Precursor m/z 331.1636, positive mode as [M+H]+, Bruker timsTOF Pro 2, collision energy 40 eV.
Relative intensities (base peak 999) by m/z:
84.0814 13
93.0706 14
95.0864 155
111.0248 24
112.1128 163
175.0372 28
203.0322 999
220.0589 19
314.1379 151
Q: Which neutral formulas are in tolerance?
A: C18H25ClF2O (+0.4 ppm), C13H23ClN6O2 (-2.4 ppm), C16H21F3N2O2 (+2.5 ppm), C13H28ClFN2O2S (+5.8 ppm), C16H27ClN2OS (+9.3 ppm); 47 CHNOPSFCl formulas within 10 ppm
Q: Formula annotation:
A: C16H21F3N2O2
Q: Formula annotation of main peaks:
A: 314.1379 C16H19F3NO2+; 203.0322 C9H6F3O2+; 112.1128 C7H14N+; 95.0864 C7H11+
Q: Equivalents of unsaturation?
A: 6
Q: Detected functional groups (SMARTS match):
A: amide; primary amine; benzene ring; piperidine; trifluoromethyl
Q: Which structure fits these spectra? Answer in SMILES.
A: CC(N)C1CCCCN1C(=O)c1ccc(OCC(F)(F)F)cc1
Q: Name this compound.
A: 1-{1-[4-(2,2,2-trifluoroethoxy)benzoyl]piperidin-2-yl}ethan-1-amine
